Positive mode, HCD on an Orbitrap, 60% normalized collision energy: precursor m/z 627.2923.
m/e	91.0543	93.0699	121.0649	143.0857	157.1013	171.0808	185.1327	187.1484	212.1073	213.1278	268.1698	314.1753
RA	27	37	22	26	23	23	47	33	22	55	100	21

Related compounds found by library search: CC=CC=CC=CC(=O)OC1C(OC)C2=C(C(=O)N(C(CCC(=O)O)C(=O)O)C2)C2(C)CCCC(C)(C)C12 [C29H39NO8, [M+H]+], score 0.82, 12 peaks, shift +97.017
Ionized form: [M+H-H2O]+
Formula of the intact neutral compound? C33H44N2O11
What's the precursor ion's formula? C33H43N2O10+
Peak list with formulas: 213.1278 C15H17O+; 185.1327 C14H17+; 93.0699 C7H9+
Q: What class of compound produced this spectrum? Organic acids and derivatives > Carboxylic acids and derivatives > Pentacarboxylic acids and derivatives
Functional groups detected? carboxylic acid, ester, lactam, secondary amine
Structure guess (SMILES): C(=CC=CC)C=CC(=O)OC1C(NC(CCC(=O)O)C(=O)O)C2=C(C(=O)N(C(CCC(=O)O)C(=O)O)C2)C2(C)CCCC(C)(C)C12
